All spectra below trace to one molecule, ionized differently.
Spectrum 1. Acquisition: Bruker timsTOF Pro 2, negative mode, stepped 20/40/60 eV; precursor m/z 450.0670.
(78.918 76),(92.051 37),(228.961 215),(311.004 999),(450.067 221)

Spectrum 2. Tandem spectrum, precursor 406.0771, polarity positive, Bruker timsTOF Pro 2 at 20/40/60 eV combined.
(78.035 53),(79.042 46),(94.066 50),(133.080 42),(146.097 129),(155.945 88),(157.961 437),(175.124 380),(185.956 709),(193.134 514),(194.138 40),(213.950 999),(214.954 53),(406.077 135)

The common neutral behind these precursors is 405.0688 from 450.0670 as [M+HCOO]-, 405.0698 from 406.0771 as [M+H]+.
formula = C18H20BrN3O3
fragments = from the [M+HCOO]- precursor, 311.004 C12H12BrN2O3-; 228.961 C7H6BrN2O2-; 92.051 C6H6N-; 78.918 Br-
smiles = O=C(Cn1cc(Br)ccc1=O)N1CCC(O)(Cc2ccncc2)CC1
name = 5-bromo-1-(2-{4-hydroxy-4-[(pyridin-4-yl)methyl]piperidin-1-yl}-2-oxoethyl)-1,2-dihydropyridin-2-one
